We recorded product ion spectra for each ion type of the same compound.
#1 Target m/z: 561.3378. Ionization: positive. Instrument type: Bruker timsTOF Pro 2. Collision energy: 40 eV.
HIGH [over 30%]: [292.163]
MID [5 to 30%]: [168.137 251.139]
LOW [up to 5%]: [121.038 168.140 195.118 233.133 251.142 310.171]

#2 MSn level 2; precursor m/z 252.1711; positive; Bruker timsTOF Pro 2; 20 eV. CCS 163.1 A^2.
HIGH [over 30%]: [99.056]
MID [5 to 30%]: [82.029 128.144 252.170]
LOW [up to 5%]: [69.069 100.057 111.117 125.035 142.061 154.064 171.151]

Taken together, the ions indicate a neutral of 269.1743 from 561.3378 as [2M+Na]+; 269.1744 from 252.1711 as [M+H-H2O]+.
1. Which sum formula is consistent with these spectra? C13H23N3O3
2. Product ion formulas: from the [M+H-H2O]+ precursor, 171.151 C9H19N2O+; 128.144 C8H18N+; 125.035 C5H5N2O2+; 99.056 C4H7N2O+; 82.029 C4H4NO+
3. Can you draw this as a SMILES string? CCCC(O)(CCC)CNC(=O)Nc1cc(C)no1
4. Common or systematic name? 3-(2-hydroxy-2-propylpentyl)-1-(3-methyl-1,2-oxazol-5-yl)urea
